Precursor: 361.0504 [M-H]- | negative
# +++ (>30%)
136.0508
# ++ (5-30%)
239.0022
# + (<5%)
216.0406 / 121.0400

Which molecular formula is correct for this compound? C16H12ClFN4O3
Total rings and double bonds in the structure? 12
Which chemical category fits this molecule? Pyrrolidines / Phenylpyrrolidines
Q: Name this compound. N'-[1-(3-chloro-4-fluorophenyl)-2,5-dioxopyrrolidin-3-yl]pyridine-4-carbohydrazide
Structure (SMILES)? O=C(NNC1CC(=O)N(c2ccc(F)c(Cl)c2)C1=O)c1ccncc1
Which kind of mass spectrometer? Orbitrap ID-X
Energy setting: 15% (normalized)
